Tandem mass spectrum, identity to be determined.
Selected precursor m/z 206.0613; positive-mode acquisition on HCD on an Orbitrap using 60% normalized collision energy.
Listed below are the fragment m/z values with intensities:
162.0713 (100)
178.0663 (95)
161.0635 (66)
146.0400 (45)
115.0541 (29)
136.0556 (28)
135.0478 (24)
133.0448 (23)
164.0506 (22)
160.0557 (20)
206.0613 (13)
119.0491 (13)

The [M+H]+ assignment implies a neutral mass of 206.0613 - 1.0073 = 205.0540 Da.
A 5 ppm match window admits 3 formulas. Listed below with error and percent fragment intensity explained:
C11H8FNO2 +0.6 ppm, 100%
C6H11F4NS -3.9 ppm, 0%
C6H9ClFN5 +4.7 ppm, 6%
C11H8FNO2 explains m/z 162.0713 as C10H9FN+, a fragment for which C6H9ClFN5 has no subformula.
Fragment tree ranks C11H8FNO2 first (+0.6 ppm, RDBE 8).
Breaking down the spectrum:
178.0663 C10H9FNO+, loss of carbon monoxide (CO)
164.0506 C9H7FNO+, loss of C2H2O
162.0713 C10H9FN+, loss of carbon dioxide (CO2)
161.0635 C10H8FN+, loss of CHO2
160.0557 C10H7FN+, loss of formic acid (or H2O + CO) (CH2O2)
146.0400 C9H5FN+, loss of C2H4O2
Assign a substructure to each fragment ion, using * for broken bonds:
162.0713 *c1cc(C)nc2cc(F)ccc12
161.0635 *c1cc(C)nc2cc(F)ccc12
160.0557 *c1cc(C)nc2cc(F)ccc12
146.0400 *c1cc(*)c2ccc(F)cc2n1
Compound: Cc1cc(C(=O)O)c2ccc(F)cc2n1; Formula: C11H8FNO2
